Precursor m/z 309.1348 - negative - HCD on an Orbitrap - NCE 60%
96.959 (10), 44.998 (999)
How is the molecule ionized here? [M+HCOO]-
Which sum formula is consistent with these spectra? C15H20O4
Assign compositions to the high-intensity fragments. 44.998 CHO2-
m/z 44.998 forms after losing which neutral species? C15H20O4
Sum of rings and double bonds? 6
So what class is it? Lipids and lipid-like molecules / Prenol lipids
Suggested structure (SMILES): C=C1C(=O)OC2CC3(C)C(O)CC(O)C(=C)C3CC12
Identified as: Graniline
Common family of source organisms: Asteraceae
